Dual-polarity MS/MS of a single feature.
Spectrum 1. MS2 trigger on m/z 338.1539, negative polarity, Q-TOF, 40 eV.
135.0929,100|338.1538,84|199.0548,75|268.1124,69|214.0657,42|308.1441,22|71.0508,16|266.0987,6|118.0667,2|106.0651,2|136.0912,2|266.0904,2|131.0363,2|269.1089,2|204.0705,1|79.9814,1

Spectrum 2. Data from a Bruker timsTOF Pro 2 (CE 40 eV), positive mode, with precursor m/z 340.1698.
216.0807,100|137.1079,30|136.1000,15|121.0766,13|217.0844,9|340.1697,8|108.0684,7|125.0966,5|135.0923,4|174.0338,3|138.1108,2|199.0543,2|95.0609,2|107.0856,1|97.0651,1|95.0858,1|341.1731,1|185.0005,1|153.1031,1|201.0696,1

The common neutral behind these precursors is 339.1612 from 338.1539 as [M-H]-, 339.1625 from 340.1698 as [M+H]+.
1. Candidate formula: C16H25N3O3S
2. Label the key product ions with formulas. from the [M-H]- precursor, 308.1441 C15H22N3O2S-, 268.1124 C12H18N3O2S-, 214.0657 C8H12N3O2S-, 199.0548 C8H11N2O2S-, 135.0929 C8H11N2-
3. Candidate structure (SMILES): Cn1nc2c(c1S(=O)(=O)NC1C3CCOC3C1(C)C)CCCC2
